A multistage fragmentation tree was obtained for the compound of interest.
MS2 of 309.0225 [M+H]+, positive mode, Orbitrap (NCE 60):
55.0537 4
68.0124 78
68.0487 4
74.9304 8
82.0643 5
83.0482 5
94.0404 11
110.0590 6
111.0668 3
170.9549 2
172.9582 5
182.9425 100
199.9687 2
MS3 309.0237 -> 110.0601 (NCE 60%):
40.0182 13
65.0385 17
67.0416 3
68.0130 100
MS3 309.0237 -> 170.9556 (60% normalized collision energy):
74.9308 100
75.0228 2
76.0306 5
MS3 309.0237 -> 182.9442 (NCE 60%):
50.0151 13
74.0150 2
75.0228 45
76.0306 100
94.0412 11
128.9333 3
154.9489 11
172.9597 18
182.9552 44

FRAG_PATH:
C13H14BrN2O2+ -(C7H6BrNO)-> C6H8NO+
C13H14BrN2O2+ -(C6H10N2O)-> C7H4BrO+
MolecularFormula: C13H13BrN2O2
Structure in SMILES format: c1ccc(C(=O)NNC2=CC(=O)CCC2)c(Br)c1
